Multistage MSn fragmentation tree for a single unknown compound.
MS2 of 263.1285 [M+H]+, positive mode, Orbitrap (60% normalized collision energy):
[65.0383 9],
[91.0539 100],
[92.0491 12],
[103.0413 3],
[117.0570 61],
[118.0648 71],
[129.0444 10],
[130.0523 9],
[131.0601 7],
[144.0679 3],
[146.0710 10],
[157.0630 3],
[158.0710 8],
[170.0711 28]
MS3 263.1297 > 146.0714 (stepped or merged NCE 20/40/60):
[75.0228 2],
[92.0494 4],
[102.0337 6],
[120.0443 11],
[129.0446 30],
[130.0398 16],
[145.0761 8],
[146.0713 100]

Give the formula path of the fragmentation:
C16H15N4+ -(C8H7N)-> C8H8N3+
- Composition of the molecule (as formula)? C16H14N4
- Putative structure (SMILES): c1cncc(C2CC2Nc2ncnc3ccccc23)c1
